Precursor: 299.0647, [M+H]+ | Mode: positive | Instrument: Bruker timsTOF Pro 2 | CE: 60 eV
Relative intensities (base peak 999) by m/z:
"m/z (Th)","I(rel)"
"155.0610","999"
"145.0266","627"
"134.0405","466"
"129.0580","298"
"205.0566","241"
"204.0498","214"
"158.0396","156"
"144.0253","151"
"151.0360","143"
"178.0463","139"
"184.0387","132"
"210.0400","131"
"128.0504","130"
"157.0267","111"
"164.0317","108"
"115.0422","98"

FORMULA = C13H9F3N2O3
SMILES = Cc1cc(=O)c(C(=O)O)nn1-c1cccc(C(F)(F)F)c1
